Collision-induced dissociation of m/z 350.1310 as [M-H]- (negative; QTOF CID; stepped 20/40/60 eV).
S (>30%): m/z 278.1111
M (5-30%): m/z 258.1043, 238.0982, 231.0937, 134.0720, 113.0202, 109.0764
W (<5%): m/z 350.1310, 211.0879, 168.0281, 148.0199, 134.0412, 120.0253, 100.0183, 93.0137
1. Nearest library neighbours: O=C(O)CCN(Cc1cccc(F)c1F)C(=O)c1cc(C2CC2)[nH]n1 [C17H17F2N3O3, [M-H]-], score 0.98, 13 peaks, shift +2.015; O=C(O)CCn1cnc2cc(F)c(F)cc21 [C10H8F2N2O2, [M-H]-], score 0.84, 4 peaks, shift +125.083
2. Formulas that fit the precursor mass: C10H16F3N9O2 (+1.1 ppm), C23H17N3O (+3.2 ppm), C17H19F2N3O3 (-3.3 ppm), C10H25ClF2N5O2P (-5.6 ppm), C14H25NO7S (+8.8 ppm); 64 CHNOPSFCl formulas within 10 ppm
3. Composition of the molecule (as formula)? C17H19F2N3O3
4. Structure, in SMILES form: OC(=O)CCN(Cc1cccc(F)c1F)C(=O)c1cc(C(C)C)[nH]n1
